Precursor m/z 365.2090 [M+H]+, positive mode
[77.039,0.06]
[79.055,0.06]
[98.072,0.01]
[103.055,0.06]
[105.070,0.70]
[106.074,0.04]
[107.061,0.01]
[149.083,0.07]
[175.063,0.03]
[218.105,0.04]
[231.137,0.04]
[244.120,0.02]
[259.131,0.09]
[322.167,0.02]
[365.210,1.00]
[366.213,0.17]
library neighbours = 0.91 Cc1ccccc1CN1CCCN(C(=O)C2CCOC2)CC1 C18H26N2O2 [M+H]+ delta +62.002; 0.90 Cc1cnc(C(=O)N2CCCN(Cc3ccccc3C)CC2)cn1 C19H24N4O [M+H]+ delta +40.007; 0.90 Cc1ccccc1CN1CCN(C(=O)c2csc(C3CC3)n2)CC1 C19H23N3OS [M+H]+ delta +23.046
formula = C20H24N6O
fragments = 259.131 C12H15N6O+; 149.083 C7H9N4+; 105.070 C8H9+
smiles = c1(C(=O)N2CCN(Cc3cccc(C)c3)CC2)nc2nc(C)cc(C)n2n1
instrument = Bruker timsTOF Pro 2
collision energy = 20/40/60 eV combined
ccs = 190.7
